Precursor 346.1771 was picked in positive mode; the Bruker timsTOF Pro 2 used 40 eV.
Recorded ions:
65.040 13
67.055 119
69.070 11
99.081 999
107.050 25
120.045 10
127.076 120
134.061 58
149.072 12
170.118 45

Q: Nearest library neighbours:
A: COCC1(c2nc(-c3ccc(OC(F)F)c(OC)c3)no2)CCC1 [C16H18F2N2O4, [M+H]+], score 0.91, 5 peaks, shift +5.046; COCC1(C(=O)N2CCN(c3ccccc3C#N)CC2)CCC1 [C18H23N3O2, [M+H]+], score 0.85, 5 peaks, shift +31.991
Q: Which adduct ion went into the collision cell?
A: [M+H]+
Q: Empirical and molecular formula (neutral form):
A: C18H23N3O4
Q: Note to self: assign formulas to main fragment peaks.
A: 127.076 C7H11O2+, 99.081 C6H11O+, 67.055 C5H7+
Q: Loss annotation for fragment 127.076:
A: C11H13N3O2
Q: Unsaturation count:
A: 9
Q: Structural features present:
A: amide; methoxy; benzene ring
Q: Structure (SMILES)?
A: COCC1(C(=O)NC(C)c2nc(-c3ccccc3OC)no2)CCC1
